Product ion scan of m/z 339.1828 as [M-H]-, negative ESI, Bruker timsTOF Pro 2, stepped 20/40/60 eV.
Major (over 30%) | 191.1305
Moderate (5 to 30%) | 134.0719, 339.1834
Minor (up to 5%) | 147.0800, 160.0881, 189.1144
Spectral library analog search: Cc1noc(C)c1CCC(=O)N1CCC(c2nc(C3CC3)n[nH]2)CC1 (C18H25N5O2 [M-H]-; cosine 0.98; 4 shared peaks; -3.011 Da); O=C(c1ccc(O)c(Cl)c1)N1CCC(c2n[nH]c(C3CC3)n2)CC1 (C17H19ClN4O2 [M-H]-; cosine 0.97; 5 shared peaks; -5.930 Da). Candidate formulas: C19H24N4O2 (+0.4 ppm), C16H25FN4O3 (-2.9 ppm), C17H29N2O3P (-4.4 ppm), C13H26F2N4O4 (-6.3 ppm); 36 CHNOPSFCl formulas within 10 ppm. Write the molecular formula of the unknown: C19H24N4O2. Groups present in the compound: amide, methoxy, benzene ring, piperidine. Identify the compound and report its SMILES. COc1ccc(CC(=O)N2CCC(c3n[nH]c(C4CC4)n3)CC2)cc1. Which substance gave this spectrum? 1-[4-(5-cyclopropyl-1H-1,2,4-triazol-3-yl)piperidin-1-yl]-2-(4-methoxyphenyl)ethan-1-one.
